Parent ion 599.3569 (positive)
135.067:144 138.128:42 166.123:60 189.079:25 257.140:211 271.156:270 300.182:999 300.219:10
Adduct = [2M+H]+
Formula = C16H21N5O
Groups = secondary amine; pyrrolidine; pyrimidine
Name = 4-[3-(4-methylpyrimidin-2-yl)-1,2,4-oxadiazol-5-yl]-2-azaspiro[4.5]decane
Smiles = Cc1ccnc(-c2noc(C3CNCC34CCCCC4)n2)n1
Instrument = Bruker timsTOF Pro 2
Collision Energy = 60 eV
Ccs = 246.4
